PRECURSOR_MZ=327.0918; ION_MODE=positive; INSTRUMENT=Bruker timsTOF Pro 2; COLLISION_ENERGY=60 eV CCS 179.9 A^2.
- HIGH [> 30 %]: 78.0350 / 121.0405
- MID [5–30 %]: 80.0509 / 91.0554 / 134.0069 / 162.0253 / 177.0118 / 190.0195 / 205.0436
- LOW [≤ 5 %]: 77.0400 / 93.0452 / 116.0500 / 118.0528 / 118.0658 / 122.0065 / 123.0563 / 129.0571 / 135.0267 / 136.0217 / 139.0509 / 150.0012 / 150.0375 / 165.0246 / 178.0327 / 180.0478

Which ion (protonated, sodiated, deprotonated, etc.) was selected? [M+H]+. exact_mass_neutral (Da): 326.0837. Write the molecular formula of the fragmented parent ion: C16H15N4O2S+. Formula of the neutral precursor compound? C16H14N4O2S. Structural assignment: CCc1ccc2nc(NC(=O)c3ccc(C(N)=O)cn3)sc2c1.
